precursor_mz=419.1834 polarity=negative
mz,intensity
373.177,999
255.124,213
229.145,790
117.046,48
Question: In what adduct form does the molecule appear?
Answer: [M+HCOO]-
Question: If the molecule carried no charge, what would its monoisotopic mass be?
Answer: 374.1855
Question: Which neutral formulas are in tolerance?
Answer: C21H22N6O (-0.8 ppm), C20H32ClFOS (+1.5 ppm), C19H32FO2PS (+2.0 ppm), C10H27FN8O4S (-2.1 ppm), C10H24F2N8O5 (+3.8 ppm); 39 CHNOPSFCl formulas within 5 ppm
Question: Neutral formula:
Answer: C21H22N6O
Question: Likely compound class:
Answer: Benzene and substituted derivatives / N-phenylureas
Question: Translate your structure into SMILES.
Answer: n1c(C2CC(NC(=O)Nc3ccc(C#N)cc3)CCN2C)[nH]c2ccccc12
Question: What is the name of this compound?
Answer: Glasdegib
Question: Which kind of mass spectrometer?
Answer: Orbitrap ID-X
Question: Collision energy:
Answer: NCE 20
